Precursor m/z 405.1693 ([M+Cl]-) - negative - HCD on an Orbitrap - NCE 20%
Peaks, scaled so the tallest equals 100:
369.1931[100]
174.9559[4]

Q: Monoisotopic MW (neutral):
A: 370.2005
Q: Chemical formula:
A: C20H26N4O3
Q: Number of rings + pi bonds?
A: 10
Q: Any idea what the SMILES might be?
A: Cn1c(=O)[nH]c2ccc(C(=O)NC3CCN(C(=O)C4CCCCC4)C3)cc21
